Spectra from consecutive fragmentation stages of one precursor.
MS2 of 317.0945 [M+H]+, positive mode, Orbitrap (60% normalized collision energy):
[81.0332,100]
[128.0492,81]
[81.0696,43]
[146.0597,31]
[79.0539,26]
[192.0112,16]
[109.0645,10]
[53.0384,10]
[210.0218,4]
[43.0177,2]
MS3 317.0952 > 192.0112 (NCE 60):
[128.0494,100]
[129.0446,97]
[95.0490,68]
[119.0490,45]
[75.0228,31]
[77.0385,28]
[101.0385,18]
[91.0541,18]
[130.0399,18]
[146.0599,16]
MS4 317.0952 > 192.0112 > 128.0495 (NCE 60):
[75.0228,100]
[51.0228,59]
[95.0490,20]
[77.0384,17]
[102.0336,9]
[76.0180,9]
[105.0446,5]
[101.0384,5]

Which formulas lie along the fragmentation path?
C16H17N2O3S+ -(C7H11NO)-> C9H6NO2S+ -(O2S)-> C9H6N+
- Candidate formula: C16H16N2O3S
- Top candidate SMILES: CC(Cc1ccoc1)NS(=O)(=O)c1cccc2cccnc12
